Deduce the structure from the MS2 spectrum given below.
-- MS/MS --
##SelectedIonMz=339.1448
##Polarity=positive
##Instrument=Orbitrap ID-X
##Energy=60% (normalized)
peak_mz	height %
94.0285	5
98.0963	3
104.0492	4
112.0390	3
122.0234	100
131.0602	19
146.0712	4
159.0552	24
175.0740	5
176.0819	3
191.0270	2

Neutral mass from [M+H]+: 339.1448 - 1.0073 = 338.1375 Da.
28 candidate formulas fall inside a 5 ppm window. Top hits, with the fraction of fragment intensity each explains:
C18H18N4O3 -1.1 ppm, 99%
C12H19N8O2P +2.0 ppm, 99%
C11H15FN10O2 +3.5 ppm, 99%
C15H19FN4O4 -4.5 ppm, 99%
Fragment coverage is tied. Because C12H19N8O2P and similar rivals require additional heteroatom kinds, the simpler C18H18N4O3 is chosen (-1.1 ppm; RDBE 12).
Breaking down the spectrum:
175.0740 C9H9N3O+, loss of C9H10NO2
159.0552 C9H7N2O+, loss of C9H12N2O2
131.0602 C8H7N2+, loss of C10H12N2O3
122.0234 C6H4NO2+, loss of C12H15N3O
94.0285 C5H4NO+, loss of C13H15N3O2
Likely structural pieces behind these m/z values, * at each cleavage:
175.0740 *NCc1nccnc1-c1ccco1
159.0552 *Cc1nccnc1-c1ccco1
122.0234 *Oc1ccc(C(*)=O)cn1
94.0285 *Oc1ccc(*)cn1
Verdict: CC(C)Oc1ccc(C(=O)NCc2nccnc2-c2ccco2)cn1 (formula C18H18N4O3).
